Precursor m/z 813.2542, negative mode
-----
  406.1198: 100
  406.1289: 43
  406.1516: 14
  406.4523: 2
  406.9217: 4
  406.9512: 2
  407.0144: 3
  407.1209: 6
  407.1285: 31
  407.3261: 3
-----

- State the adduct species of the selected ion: [2M-H]-
- Monoisotopic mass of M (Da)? 407.1304
- Which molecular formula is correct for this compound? C22H21N3O3S
- Instrument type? Bruker timsTOF Pro 2
- Which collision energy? 60 eV
- Collision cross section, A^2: 265.3
